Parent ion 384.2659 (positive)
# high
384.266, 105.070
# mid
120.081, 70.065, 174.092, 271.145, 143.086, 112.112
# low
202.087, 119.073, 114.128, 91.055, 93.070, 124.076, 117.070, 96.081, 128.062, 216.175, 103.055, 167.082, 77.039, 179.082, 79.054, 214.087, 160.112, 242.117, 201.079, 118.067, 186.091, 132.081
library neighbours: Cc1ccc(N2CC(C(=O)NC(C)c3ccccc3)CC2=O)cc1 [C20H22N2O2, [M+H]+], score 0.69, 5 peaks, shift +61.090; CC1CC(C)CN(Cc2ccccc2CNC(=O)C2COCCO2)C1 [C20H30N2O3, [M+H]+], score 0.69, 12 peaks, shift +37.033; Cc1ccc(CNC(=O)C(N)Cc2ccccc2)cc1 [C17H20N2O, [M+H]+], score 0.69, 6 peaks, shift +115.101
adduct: [M+H]+
formula: C23H33N3O2
fragments: 271.145 C16H19N2O2+; 202.087 C12H12NO2+; 174.092 C11H12NO+; 143.086 C11H11+; 120.081 C8H10N+; 112.112 C7H14N+; 105.070 C8H9+; 70.065 C4H8N+
smiles: CC1CC(C)CN(Cc2ccc(CNC(=O)C3CC(=O)N(C4CC4)C3)cc2)C1
instrument: Bruker timsTOF Pro 2
collision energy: stepped 20/40/60 eV
ccs: 187.0
